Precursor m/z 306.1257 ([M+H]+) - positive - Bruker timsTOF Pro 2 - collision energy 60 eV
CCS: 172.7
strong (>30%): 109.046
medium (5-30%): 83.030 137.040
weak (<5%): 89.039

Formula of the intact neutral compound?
C15H16FN3O3
List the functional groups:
amide, benzene ring, piperidine, aryl fluoride
Predicted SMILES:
C1(c2n[nH]c(=O)o2)CCN(C(=O)c2cccc(F)c2C)CC1
